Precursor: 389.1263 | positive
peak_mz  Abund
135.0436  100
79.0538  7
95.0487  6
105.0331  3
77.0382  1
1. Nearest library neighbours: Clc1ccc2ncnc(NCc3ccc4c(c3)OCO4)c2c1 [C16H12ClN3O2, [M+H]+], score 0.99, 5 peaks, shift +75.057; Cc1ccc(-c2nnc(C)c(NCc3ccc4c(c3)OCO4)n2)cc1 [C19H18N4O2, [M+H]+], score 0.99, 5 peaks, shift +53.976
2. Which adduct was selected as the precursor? [M+H]+
3. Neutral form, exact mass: 388.1190
4. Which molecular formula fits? C20H21ClN2O4
5. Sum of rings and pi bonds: 11
6. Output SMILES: O=C(COc1ccc(Cl)cc1)N1CCN(Cc2ccc3c(c2)OCO3)CC1
7. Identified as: fipexide
8. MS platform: Orbitrap ID-X
9. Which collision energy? 60% (normalized)
